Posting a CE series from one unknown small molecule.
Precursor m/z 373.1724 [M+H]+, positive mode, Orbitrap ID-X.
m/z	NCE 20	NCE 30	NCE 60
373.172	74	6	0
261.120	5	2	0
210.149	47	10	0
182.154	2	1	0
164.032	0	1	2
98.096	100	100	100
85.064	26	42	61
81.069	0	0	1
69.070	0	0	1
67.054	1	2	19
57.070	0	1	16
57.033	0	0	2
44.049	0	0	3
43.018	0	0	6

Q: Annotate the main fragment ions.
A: 210.149 C12H20NO2+, 98.096 C6H12N+, 85.064 C5H9O+, 67.054 C5H7+, 57.070 C4H9+
Q: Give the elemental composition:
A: C18H23F3N2O3
Q: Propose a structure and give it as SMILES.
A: O=C(C1CCCCO1)N1CCC(COc2cccc(C(F)(F)F)n2)CC1
